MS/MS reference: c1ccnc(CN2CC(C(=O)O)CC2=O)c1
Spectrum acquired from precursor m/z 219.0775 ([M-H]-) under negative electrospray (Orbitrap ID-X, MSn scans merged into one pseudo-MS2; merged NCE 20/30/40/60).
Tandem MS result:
above 30% of base peak: 219.0769 [C11H11N2O3-]	133.0403 [C7H5N2O-] | 5-30%: 175.0871 [C10H11N2O-] | below 5%: 189.0659 [C10H9N2O2-]	105.0457 [C6H5N2-]	103.0298 [C6H3N2-]
